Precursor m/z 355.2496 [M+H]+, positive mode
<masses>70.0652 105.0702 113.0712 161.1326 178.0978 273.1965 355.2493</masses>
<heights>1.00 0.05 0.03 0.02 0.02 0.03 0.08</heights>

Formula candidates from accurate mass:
C21H30N4O (+1.0 ppm), C21H38S2 (+2.3 ppm), C14H27FN10 (+5.4 ppm); 23 CHNOPSFCl formulas within 10 ppm
Molecular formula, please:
C21H30N4O
What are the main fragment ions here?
113.0712 C5H9N2O+; 105.0702 C8H9+; 70.0652 C4H8N+
Diagnostic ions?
70.0652 = pyrrolinium (proline/pyrrolidine immonium)
Enter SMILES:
Cc1ccccc1C(CC(C)C)NC(=O)N1CCCC1c1cnn(C)c1
Instrument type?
Bruker timsTOF Pro 2
CE:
20 eV
CCS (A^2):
185.8
